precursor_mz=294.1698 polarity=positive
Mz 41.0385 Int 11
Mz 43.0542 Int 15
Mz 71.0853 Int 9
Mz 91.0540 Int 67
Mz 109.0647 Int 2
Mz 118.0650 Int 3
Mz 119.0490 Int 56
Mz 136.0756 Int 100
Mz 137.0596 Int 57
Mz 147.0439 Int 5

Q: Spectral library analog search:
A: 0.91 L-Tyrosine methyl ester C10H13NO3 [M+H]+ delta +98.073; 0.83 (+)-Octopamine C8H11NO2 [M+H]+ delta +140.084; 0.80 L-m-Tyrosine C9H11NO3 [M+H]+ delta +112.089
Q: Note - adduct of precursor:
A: [M+H]+
Q: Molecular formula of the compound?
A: C16H23NO4
Q: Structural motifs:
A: ester, amide, phenol, methoxy, benzene ring
Q: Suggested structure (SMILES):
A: CCCCCC(=O)NC(Cc1ccc(O)cc1)C(=O)OC
Q: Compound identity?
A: Defensamide
Q: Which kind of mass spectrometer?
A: Orbitrap ID-X
Q: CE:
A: 60% (normalized)
